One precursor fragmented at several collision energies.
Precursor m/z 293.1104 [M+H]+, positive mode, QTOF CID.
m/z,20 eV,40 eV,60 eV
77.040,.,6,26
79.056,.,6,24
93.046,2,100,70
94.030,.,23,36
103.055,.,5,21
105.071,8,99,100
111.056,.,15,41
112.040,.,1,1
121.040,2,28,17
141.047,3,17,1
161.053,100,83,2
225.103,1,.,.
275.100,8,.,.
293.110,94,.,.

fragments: 161.053 C6H7F2N2O+
formula: C15H14F2N2O2
smiles: c1ccc(OC(F)F)c(NC(=O)Cc2ccc(C)cc2)n1
